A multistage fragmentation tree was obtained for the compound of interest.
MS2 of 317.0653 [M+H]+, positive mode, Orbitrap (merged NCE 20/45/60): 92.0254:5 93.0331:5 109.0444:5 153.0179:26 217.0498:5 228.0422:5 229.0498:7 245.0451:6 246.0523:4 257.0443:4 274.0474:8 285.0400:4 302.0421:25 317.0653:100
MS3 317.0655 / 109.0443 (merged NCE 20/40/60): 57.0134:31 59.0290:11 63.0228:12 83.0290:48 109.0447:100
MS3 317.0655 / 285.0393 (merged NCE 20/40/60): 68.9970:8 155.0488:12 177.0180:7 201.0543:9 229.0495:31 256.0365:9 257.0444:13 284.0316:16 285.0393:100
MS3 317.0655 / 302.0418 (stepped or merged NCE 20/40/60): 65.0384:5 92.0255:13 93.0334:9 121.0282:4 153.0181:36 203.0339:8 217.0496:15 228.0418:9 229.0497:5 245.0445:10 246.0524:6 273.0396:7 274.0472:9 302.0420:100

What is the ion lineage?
C16H13O7+, minus CH4O gives C15H9O6+
C16H13O7+, minus CH3 gives C15H10O7+
{"formula": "C16H12O7", "class": "Phenylpropanoids and polyketides / Flavonoids", "smiles": "COc1ccc(-c2oc3cc(O)cc(O)c3c(=O)c2O)cc1O", "name": "Tamarixetin", "reported_from": "Ginkgo biloba, Chromolaena odorata, Tamarix senegalensis, Tamarix nilotica and others"}
